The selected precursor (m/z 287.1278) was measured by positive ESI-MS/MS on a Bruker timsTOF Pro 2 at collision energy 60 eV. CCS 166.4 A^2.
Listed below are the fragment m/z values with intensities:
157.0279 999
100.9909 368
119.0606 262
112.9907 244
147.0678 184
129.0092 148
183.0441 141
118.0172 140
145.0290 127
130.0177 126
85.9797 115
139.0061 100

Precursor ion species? [M+H]+
Assigned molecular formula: C12H19ClN4O2
Which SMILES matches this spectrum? CC1(C)CN(c2ncnc(N)c2Cl)CC(COC)O1
